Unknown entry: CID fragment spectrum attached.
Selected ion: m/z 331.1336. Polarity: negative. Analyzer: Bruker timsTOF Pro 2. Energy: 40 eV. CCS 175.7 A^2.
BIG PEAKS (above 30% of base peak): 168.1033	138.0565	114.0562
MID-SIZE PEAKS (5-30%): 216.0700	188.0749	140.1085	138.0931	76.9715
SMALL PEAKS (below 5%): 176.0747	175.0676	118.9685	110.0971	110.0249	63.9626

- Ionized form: [M-H]-
- Precursor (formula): C14H23N2O5S-
- Can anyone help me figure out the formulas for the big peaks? 216.0700 C9H14NO3S-; 138.0565 C7H8NO2-; 114.0562 C5H8NO2-
- The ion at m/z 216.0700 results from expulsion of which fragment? C5H9NO2
- MolecularFormula: C14H24N2O5S
- Proposed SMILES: O=C(CS(=O)(=O)NC1CCC(C)CC1)N1CCCC1C(=O)O
